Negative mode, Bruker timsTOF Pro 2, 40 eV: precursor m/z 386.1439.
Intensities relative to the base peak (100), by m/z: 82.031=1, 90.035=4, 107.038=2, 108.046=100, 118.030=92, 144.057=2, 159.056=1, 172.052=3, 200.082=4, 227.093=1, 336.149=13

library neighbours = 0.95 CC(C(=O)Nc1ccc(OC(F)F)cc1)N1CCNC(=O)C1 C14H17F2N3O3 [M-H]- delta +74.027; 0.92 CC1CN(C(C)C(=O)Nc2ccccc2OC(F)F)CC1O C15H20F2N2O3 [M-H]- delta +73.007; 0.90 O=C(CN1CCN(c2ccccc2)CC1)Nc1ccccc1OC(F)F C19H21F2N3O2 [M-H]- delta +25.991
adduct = [M-H]-
neutral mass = 387.1507
formula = C19H19F2N5O2
precursor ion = C19H18F2N5O2-
fragments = 336.149 C18H18N5O2-, 200.082 C11H10N3O-, 118.030 C7H4NO-, 108.046 C6H6NO-, 90.035 C6H4N-
smiles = N#Cc1ccnc(N2CCN(CC(=O)Nc3ccccc3OC(F)F)CC2)c1
